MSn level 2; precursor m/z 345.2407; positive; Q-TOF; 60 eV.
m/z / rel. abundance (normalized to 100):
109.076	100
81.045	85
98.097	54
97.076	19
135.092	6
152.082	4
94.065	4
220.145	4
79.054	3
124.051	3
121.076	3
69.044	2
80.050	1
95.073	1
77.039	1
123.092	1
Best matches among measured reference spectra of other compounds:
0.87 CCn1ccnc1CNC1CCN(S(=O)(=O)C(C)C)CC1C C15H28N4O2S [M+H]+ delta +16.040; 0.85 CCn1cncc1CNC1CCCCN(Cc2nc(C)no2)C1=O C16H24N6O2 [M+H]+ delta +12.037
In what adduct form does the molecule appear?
[M+H]+
Possible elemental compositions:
C10H30ClFN10 (+2.0 ppm), C18H28N6O (+2.8 ppm), C18H36N2S2 (+4.2 ppm), C20H34F2S (-4.4 ppm); 17 CHNOPSFCl formulas within 10 ppm
Molecular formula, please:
C18H28N6O
Assigned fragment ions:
220.145 C12H18N3O+; 152.082 C7H10N3O+; 135.092 C8H11N2+; 109.076 C6H9N2+; 98.097 C6H12N+; 97.076 C5H9N2+; 94.065 C6H8N+; 81.045 C4H5N2+
Detected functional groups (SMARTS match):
urea, pyrazole
Structure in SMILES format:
CCn1cc(CNC(=O)N2CCCCCC2c2c(C)n[nH]c2C)cn1
